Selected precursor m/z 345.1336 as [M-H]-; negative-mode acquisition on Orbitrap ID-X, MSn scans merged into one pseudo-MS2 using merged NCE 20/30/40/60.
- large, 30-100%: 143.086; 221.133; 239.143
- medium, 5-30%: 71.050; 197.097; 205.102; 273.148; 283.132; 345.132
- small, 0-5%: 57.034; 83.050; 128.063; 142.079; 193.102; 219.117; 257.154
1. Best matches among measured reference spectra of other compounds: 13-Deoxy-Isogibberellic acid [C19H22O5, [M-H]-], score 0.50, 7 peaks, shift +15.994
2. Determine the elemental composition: C19H22O6
3. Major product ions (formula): 239.143 C17H19O-; 221.133 C17H17-; 143.086 C11H11-
4. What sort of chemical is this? Terpene lactones
5. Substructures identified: carboxylic acid; lactone; alcohol
6. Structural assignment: C=C1CC23CC1(O)CCC2C1=CC2OC(=O)C(C)(C2O)C1C3C(=O)O
7. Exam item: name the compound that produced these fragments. Gibberellic Acid 3-Isolactone
